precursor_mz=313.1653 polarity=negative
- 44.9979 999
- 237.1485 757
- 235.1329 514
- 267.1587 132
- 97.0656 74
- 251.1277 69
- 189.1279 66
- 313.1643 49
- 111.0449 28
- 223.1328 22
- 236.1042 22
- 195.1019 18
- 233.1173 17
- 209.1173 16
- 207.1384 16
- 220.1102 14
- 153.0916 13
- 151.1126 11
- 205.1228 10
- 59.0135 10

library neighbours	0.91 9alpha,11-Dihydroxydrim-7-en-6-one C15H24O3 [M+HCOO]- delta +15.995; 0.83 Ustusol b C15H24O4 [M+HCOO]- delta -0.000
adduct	[M+HCOO]-
formula	C15H24O4
fragments	267.1587 C15H23O4-; 251.1277 C14H19O4-; 237.1485 C14H21O3-; 235.1329 C14H19O3-; 189.1279 C13H17O-; 97.0656 C6H9O-
neutral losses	CH2O2 (formic acid from the adduct) to 267.1587
rdbe	4
class	Organic oxygen compounds > Organooxygen compounds > Carbonyl compounds
np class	Terpenoids; Sesquiterpenoids; Drimane sesquiterpenoids
name	Ustusol a
smiles	CC1=CC(=O)C2C(C)(C)C(O)CCC2(C)C1(O)CO
main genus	Aspergillus
instrument	Orbitrap ID-X
collision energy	NCE 20
